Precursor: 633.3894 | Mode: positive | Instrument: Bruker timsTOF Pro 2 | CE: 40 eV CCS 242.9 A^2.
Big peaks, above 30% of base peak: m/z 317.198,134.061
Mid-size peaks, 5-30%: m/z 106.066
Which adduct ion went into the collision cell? [2M+H]+
Formula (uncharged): C17H24N4O2
In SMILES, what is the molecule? CC(C)N1C(=O)NC2CN(C(=O)c3cc[nH]c3C3CC3)CCC21
